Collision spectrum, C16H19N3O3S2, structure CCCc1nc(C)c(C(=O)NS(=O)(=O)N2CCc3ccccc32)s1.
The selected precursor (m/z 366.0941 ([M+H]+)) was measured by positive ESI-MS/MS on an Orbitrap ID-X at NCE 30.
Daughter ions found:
strong (>30%): 167.0638
medium (5-30%): 120.0808 265.0314 185.0745
weak (<5%): 118.0651
